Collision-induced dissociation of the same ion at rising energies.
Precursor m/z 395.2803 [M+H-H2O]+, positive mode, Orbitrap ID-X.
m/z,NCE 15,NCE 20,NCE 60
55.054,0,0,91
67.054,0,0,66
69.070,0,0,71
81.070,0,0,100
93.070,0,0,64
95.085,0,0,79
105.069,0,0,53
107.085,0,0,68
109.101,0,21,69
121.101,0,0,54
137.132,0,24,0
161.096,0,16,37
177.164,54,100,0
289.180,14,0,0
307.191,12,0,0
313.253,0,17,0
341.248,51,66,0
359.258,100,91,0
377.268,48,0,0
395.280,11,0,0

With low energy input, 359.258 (C23H35O3+) is the prominent product ion; with high energy input, 81.070 (C6H9+) is.
FRAGMENTS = 377.268 C23H37O4+; 359.258 C23H35O3+; 341.248 C23H33O2+; 313.253 C22H33O+; 307.191 C18H27O4+; 289.180 C18H25O3+; 177.164 C13H21+; 161.096 C11H13O+
FORMULA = C23H40O6
SMILES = CC(=CC(C)CC(CO)CC(C)CC(C)C(C)O)C=C(CC(C)C(=O)O)C(=O)O
NAME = (2Z)-2-[(E)-11-hydroxy-6-(hydroxymethyl)-2,4,8,10-tetramethyldodec-2-enylidene]-4-methylpentanedioic acid
